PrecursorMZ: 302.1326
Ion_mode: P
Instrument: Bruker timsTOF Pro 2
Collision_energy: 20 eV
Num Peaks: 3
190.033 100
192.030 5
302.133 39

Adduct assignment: [M+H]+. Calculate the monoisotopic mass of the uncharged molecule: 301.1249. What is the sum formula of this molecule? C16H19N3OS. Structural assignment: CC(C)N(CCC#N)C(=O)CCc1nc2ccccc2s1.
